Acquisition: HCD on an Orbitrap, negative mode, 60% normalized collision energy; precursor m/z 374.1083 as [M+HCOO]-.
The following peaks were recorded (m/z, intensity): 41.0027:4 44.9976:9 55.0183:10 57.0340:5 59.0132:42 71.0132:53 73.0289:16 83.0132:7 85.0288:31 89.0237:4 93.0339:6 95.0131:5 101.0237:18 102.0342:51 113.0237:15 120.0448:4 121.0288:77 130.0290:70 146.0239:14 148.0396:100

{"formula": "C14H19NO8", "smiles": "N#CC=C1C=CC(O)C(O)C1OC1OC(CO)C(O)C(O)C1O", "name": "Lithospermoside"}
